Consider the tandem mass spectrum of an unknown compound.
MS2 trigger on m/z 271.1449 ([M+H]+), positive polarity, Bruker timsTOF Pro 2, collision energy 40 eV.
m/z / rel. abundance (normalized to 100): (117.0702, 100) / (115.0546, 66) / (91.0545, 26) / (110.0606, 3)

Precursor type [M+H]+; M(neutral) = 271.1449 - 1.0073 = 270.1376 Da.
How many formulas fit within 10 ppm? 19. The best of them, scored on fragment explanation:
C9H18N8S +0.4 ppm, 100%
C16H18N2O2 +2.9 ppm, 100%
C9H15FN8O +8.7 ppm, 100%
Fragments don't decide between C16H18N2O2 and C9H18N8S here. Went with C16H18N2O2 (+2.9 ppm, RDBE 9).
Peak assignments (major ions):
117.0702 C9H9+, loss of C7H10N2O2
115.0546 C9H7+, loss of C7H12N2O2
91.0545 C7H7+, loss of C9H12N2O2
For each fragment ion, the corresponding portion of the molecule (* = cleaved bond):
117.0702 *C1(c2ccccc2)CC1
115.0546 *C1(c2ccccc2)CC1
We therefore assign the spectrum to c1ccc(C2(c3nc(CC4CCCO4)no3)CC2)cc1, a compound of formula C16H18N2O2.
